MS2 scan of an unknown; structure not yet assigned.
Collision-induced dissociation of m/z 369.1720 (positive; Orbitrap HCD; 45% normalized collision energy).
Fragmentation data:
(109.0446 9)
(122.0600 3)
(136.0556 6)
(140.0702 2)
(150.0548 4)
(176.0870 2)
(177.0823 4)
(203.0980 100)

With [M+H]+ as the ion type, we get M = 369.1720 - 1.0073 = 368.1647.
Mass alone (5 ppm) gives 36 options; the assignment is C20H21FN4O2, error -0.4 ppm, RDBE 12.
The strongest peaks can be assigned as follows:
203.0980 C12H12FN2+, loss of C8H10N2O2
177.0823 C10H10FN2+, loss of C10H12N2O2
150.0548 C8H8NO2+, loss of C12H14FN3
109.0446 C7H6F+, loss of C13H16N4O2; fluorobenzyl
Fragment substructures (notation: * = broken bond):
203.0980 *C(C)c1cnn(-c2ccc(F)cc2)c1C
177.0823 *c1cnn(-c2ccc(F)cc2)c1C
150.0548 *C(=O)c1onc2c1CCCC2
The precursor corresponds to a C20H21FN4O2 species with structure Cc1c(C(C)NC(=O)c2onc3c2CCCC3)cnn1-c1ccc(F)cc1.
